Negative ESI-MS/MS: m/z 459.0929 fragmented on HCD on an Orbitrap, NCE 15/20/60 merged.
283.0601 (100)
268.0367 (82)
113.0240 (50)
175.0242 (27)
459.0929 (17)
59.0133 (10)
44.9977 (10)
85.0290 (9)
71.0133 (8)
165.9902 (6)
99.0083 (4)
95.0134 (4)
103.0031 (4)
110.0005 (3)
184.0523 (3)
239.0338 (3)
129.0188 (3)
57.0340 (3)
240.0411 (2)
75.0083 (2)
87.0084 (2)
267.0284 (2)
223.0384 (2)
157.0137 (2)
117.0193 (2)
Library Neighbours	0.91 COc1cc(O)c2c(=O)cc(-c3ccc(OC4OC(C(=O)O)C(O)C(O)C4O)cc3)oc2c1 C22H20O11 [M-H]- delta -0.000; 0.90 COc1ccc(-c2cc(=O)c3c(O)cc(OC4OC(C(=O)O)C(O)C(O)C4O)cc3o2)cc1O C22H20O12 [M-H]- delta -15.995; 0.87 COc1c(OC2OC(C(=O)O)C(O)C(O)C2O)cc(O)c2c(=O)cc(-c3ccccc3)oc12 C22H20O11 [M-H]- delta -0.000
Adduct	[M-H]-
Neutral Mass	460.1006
Candidate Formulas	C12H17F5N10S2 (+0.5 ppm), C22H20O11 (-0.8 ppm), C15H26ClN2O10P (-2.6 ppm), C19H20F4N4OS2 (-2.8 ppm); 197 CHNOPSFCl formulas within 5 ppm
Formula	C22H20O11
Fragments	283.0601 C16H11O5-; 268.0367 C15H8O5-; 175.0242 C6H7O6-; 113.0240 C5H5O3-; 59.0133 C2H3O2-
Np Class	Shikimates and Phenylpropanoids; Flavonoids
Groups	carboxylic acid; phenol; alcohol; methoxy; glycoside; benzene ring
Name	oroxylin A glucuronide
Smiles	c12c(O)c(OC)c(OC3OC(C(=O)O)C(O)C(O)C3O)cc1oc(-c1ccccc1)cc2=O
Main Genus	Scutellaria
